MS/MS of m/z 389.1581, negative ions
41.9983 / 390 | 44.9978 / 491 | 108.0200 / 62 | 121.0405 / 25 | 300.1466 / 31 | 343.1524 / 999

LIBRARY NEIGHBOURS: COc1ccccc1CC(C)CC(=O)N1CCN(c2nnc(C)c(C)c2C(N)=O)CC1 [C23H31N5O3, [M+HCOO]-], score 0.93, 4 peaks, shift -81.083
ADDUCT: [M+HCOO]-
CANDIDATE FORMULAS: C16H25F5S (+0.5 ppm), C16H20N6O3 (+0.6 ppm), C13H21FN6O4 (-2.7 ppm), C15H24F4O4 (-3.4 ppm); 30 CHNOPSFCl formulas within 5 ppm
FORMULA: C16H20N6O3
FRAGMENTS: 343.1524 C16H19N6O3-; 108.0200 C4H2N3O-; 41.9983 CNO-
NEUTRAL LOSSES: CH2O2 (formic acid from the adduct) to 343.1524
DIAGNOSTIC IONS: 41.9983 = cyanate
RDBE: 10
SMILES: N1(CCn2cc(NC(=O)c3ccc(C(N)=O)cn3)cn2)CCOCC1
INSTRUMENT: Orbitrap ID-X, MSn scans merged into one pseudo-MS2
COLLISION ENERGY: stepped or merged NCE 15/20/40/60
